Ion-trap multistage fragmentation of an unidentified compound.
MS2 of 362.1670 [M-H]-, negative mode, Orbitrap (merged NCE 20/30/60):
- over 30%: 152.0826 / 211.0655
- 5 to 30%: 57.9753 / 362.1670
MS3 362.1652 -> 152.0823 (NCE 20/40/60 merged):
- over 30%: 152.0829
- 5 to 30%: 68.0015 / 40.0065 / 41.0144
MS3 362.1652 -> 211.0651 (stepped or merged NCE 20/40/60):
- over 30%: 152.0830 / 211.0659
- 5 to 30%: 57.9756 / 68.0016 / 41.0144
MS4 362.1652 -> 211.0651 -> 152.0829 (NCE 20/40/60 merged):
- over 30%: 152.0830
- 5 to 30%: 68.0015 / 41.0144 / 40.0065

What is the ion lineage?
C17H24N5O2S- -(C10H14N2OS)-> C7H10N3O-
C17H24N5O2S- -(C9H13NO)-> C8H11N4OS- -(CHNS)-> C7H10N3O-
1. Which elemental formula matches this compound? C17H25N5O2S
2. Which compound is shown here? N1-({bicyclo[2.2.1]heptan-2-yl}methyl)-N4-(1,3,4-thiadiazol-2-yl)piperidine-1,4-dicarboxamide
3. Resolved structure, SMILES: O=C(Nc1nncs1)C1CCN(C(=O)NCC2CC3CCC2C3)CC1
